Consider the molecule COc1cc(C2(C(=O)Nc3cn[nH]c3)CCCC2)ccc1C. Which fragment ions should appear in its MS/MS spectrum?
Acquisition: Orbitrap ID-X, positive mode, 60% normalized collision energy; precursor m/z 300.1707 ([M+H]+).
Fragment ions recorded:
strong (>30%): 135.0801 [C9H11O+]
medium (5-30%): 105.0695 [C8H9+] 67.0539 [C5H7+]
weak (<5%): 189.1272 [C13H17O+] 123.0801 [C8H11O+] 110.0346 [C4H4N3O+] 82.0396 [C3H4N3+]
